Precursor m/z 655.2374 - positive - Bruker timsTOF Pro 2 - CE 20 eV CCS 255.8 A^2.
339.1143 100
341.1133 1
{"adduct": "[2M+Na]+", "neutral_mass": "316.1245", "formula": "C17H20N2O2S"}
